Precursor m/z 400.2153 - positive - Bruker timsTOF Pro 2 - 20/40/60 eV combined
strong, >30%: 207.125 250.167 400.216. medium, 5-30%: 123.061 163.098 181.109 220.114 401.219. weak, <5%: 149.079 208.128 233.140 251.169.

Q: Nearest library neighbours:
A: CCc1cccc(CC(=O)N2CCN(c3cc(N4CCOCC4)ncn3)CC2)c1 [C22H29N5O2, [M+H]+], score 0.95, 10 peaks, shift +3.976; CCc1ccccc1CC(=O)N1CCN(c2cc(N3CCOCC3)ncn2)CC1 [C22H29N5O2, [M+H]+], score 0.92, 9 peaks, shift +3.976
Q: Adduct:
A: [M+H]+
Q: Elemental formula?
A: C21H26FN5O2
Q: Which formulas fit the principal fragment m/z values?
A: 220.114 C13H15FNO+; 181.109 C8H13N4O+; 163.098 C8H11N4+; 123.061 C8H8F+
Q: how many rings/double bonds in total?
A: 11
Q: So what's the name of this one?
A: 2-(2-fluoro-5-methylphenyl)-1-{4-[6-(morpholin-4-yl)pyrimidin-4-yl]piperazin-1-yl}ethan-1-one
Q: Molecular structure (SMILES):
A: Cc1ccc(F)c(CC(=O)N2CCN(c3cc(N4CCOCC4)ncn3)CC2)c1
